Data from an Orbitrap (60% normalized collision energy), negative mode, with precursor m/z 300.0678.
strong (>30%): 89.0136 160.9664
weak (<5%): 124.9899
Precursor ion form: [M-H]-. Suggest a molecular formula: C13H17Cl2N3O. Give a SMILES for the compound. O=C(Nc1cc(Cl)nc(Cl)c1)NC1CCCCCC1.
